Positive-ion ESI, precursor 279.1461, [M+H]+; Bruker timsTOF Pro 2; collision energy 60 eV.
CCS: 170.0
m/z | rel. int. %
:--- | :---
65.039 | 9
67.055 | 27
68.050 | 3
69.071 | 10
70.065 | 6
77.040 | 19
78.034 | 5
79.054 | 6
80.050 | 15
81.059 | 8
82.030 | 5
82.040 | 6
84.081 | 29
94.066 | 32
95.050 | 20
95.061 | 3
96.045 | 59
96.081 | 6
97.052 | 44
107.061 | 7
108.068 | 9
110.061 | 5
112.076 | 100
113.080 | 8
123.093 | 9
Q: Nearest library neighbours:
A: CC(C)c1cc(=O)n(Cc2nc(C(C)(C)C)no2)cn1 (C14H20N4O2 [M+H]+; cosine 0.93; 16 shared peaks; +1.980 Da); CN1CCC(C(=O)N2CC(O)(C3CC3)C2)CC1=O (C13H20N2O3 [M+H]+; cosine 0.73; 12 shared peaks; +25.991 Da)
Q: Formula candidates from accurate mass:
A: C12H23ClN2O3 (-3.2 ppm), C13H18N4O3 (+3.4 ppm), C11H20F2N4S (+4.1 ppm), C13H18F4N2 (-6.4 ppm), C10H22N4O3S (-8.8 ppm); 14 CHNOPSFCl formulas within 10 ppm
Q: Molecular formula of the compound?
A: C13H18N4O3
Q: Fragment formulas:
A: 123.093 C7H11N2+; 108.068 C6H8N2+; 107.061 C6H7N2+; 96.045 C5H6NO+; 82.030 C4H4NO+
Q: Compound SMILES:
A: COC(C)c1noc(Cn2cnc(C(C)C)cc2=O)n1
